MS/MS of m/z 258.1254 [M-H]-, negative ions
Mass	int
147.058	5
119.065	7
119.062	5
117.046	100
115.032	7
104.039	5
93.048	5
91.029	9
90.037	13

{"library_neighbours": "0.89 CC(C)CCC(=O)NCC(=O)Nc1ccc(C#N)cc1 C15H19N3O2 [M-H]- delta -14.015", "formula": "C14H17N3O2", "smiles": "O=C(NCC(O)C1CCC1)c1ccc2nccn2c1", "name": "N-(2-cyclobutyl-2-hydroxyethyl)imidazo[1,2-a]pyridine-6-carboxamide", "instrument": "Bruker timsTOF Pro 2", "collision_energy": "60 eV", "ccs": "163.8"}
